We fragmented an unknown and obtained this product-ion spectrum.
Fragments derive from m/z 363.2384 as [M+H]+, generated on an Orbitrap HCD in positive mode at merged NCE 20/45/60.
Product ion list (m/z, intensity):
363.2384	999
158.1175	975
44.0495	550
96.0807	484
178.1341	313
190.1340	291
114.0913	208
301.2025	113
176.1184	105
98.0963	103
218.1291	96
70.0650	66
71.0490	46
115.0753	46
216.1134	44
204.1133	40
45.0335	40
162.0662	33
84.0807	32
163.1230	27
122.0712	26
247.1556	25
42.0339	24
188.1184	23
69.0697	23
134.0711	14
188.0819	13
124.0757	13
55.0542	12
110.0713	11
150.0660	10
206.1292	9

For [M+H]+ the neutral molecule weighs 363.2384 - 1.0073 = 362.2311.
5 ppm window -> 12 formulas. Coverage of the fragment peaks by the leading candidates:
C13H31N8O2P +1.0 ppm, 82%
C19H30N4O3 -1.8 ppm, 100%
C12H27FN10O2 +2.4 ppm, 82%
C12H30N10OS -3.7 ppm, 52%
C16H31FN4O4 -5.0 ppm, 72%
Fragments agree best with C19H30N4O3, which has 7 rings plus double bonds and a -1.8 ppm error.
The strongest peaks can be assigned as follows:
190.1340 C11H16N3+, loss of C8H15NO3
178.1341 C10H16N3+, loss of C9H15NO3
158.1175 C8H16NO2+, loss of C11H15N3O
96.0807 C6H10N+, loss of C13H21N3O3
44.0495 C2H6N+, loss of C17H25N3O3
Putative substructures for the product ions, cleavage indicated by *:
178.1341 *Nc1ccc(N2CCCCC2)nc1
158.1175 *CN1CCC(OCCO)CC1
96.0807 *CN1CCC(*)CC1
With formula C19H30N4O3, the structure that explains the spectrum is O=C(CN1CCC(OCCO)CC1)Nc1ccc(N2CCCCC2)nc1.
